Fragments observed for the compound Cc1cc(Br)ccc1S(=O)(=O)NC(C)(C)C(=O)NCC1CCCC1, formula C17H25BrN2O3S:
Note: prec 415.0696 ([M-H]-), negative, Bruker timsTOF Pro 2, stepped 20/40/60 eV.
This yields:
415.069:100[C17H24BrN2O3S-] 247.939:76[C7H7BrNO2S-] 232.928:9[C7H6BrO2S-] 168.965:7[C7H6Br-] 78.918:19[Br-]
CCS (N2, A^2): 191.1
